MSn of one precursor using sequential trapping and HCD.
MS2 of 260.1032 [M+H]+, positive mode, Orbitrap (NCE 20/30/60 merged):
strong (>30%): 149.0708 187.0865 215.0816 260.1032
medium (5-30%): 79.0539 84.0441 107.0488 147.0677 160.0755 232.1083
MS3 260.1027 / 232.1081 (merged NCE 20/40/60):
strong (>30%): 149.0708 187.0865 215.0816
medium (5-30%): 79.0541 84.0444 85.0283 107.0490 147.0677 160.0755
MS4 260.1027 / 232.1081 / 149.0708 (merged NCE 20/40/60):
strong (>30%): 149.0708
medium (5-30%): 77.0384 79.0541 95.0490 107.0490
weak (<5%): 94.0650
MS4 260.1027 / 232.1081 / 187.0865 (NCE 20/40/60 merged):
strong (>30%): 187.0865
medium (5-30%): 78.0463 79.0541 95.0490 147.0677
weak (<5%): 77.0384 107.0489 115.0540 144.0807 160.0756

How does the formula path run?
C13H14N3O3+, minus CO gives C12H14N3O2+, minus C4H5NO gives C8H9N2O+
C13H14N3O3+, minus CO gives C12H14N3O2+, minus CH3NO gives C11H11N2O+
formula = C13H13N3O3
smiles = Cc1ccc2oc(NC3CCC(=O)NC3=O)nc2c1
